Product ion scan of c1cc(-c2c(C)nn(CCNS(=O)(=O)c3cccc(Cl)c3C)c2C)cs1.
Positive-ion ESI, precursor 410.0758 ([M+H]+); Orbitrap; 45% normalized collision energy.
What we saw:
> 179.064 : 100 C9H11N2S+
> 191.064 : 54 C10H11N2S+
> 153.021 : 46
> 188.977 : 39 C7H6ClO2S+
> 232.020 : 39 C9H11ClNO2S+
> 125.015 : 36 C7H6Cl+
> 410.076 : 18 C18H21ClN3O2S2+
> 143.026 : 17
> 178.056 : 14 C9H10N2S+
> 141.010 : 14
> 205.080 : 10 C11H13N2S+
> 219.083 : 10
> 192.071 : 8 C10H12N2S+
> 135.055 : 5
> 125.060 : 5
> 123.044 : 3
